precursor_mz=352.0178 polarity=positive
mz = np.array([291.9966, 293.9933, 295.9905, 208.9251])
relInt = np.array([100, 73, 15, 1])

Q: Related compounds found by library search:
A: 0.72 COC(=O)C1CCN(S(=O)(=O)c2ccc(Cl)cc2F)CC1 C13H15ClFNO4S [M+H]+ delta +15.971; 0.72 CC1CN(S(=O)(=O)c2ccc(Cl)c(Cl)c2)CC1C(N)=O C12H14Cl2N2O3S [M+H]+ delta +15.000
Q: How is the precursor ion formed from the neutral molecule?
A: [M+H]+
Q: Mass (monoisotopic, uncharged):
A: 351.0099
Q: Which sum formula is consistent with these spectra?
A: C13H15Cl2NO4S
Q: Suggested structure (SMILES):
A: COC(=O)C1CCCCN1S(=O)(=O)c1cc(Cl)ccc1Cl
Q: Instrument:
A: Bruker timsTOF Pro 2
Q: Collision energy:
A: 20 eV
Q: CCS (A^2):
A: 166.5
